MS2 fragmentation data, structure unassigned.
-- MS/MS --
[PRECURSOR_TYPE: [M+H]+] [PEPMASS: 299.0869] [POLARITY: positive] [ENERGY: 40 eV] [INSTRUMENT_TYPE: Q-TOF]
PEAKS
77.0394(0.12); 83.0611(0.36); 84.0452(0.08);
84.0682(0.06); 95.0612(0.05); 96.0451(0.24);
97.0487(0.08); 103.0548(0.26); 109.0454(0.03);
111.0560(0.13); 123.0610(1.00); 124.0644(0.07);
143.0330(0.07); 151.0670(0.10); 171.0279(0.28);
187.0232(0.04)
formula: C13H15FN2O3S
smiles: Cc1cc(S(=O)(=O)NCc2ocnc2C)cc(C)c1F
name: 4-fluoro-3,5-dimethyl-N-[(4-methyl-1,3-oxazol-5-yl)methyl]benzene-1-sulfonamide
